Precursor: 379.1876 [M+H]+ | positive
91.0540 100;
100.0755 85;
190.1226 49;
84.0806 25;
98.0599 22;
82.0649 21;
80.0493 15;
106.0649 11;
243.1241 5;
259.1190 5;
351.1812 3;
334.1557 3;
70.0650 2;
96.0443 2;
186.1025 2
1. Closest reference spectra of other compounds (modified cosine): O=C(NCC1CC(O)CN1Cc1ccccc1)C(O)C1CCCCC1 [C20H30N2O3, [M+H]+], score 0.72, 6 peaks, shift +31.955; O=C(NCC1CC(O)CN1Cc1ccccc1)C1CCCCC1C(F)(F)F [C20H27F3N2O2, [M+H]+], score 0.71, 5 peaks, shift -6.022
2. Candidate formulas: C20H22N6O2 (-0.3 ppm), C20H30N2OS2 (+1.0 ppm), C14H28Cl2N8 (-2.8 ppm), C9H25ClF2N10O2 (-4.0 ppm); 39 CHNOPSFCl formulas within 5 ppm
3. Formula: C20H22N6O2
4. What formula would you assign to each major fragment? 190.1226 C12H16NO+, 100.0755 C5H10NO+, 91.0540 C7H7+
5. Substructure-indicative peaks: 91.0540 = benzyl/tropylium; 70.0650 = pyrrolinium (proline/pyrrolidine immonium)
6. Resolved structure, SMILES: O=C(CN1CCC(OCc2ccccc2)C1)Nc1cccc(-c2nn[nH]n2)c1
7. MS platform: Orbitrap ID-X
8. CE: NCE 30
